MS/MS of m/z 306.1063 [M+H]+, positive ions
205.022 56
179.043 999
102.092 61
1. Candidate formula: C12H14F3N3O3
2. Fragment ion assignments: 205.022 C7H4F3N2O2+, 179.043 C6H6F3N2O+, 102.092 C5H12NO+
3. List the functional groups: urea, pyridine, trifluoromethyl
4. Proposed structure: O=C(NCC1CCOC1)Nc1cc(C(F)(F)F)c[nH]c1=O
5. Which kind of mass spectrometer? Bruker timsTOF Pro 2
6. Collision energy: 20 eV
7. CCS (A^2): 162.1
